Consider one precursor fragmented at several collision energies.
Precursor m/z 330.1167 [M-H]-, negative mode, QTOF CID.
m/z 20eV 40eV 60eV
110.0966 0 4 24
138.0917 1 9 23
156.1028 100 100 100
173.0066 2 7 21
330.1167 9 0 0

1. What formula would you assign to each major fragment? 173.0066 C10H5OS-, 156.1028 C8H14NO2-, 138.0917 C8H12NO-, 110.0966 C7H12N-
2. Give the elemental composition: C18H21NO3S
3. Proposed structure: O=C(O)CCC1CCCCN1C(=O)Cc1csc2ccccc12
4. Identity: 3-{1-[2-(1-benzothiophen-3-yl)acetyl]piperidin-2-yl}propanoic acid
